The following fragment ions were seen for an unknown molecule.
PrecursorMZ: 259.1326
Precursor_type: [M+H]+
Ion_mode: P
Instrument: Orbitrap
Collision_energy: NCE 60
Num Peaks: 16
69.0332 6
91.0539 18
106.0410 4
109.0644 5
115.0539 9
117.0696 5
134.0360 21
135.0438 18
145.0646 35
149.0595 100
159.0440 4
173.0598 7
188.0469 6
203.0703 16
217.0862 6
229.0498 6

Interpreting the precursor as [M+H]+ gives M = 259.1326 - 1.0073, i.e. 258.1253 Da.
Entry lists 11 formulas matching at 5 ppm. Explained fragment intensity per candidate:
C6H16F2N6O3 +0.5 ppm, 82%
C16H18O3 -1.0 ppm, 98%
C7H20FN4O3P -1.5 ppm, 77%
C9H15FN6O2 +4.9 ppm, 84%
Evidence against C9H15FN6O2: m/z 217.0862 is matched only by C13H13O3+ from C16H18O3.
We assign C16H18O3, which fits the MS/MS peaks best (-1.0 ppm; RDBE = 8).
Assign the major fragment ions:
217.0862 C13H13O3+, loss of C3H6
173.0598 C11H9O2+, loss of C5H10O
149.0595 C9H9O2+, loss of C7H10O
145.0646 C10H9O+, loss of C6H10O2
115.0539 C9H7+, loss of C7H12O3
Answer: C16H18O3, C=CC(C)(C)c1c(OC)oc2cccc(C)c2c1=O
Which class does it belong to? 1-benzopyrans
